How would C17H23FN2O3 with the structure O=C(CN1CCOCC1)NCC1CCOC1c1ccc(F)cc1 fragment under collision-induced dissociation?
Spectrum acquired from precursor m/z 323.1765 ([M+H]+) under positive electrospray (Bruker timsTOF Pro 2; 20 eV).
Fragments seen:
323.1773:999 179.0878:21 161.0766:85 157.0977:803 145.0980:65 100.0761:791
CCS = 173.6
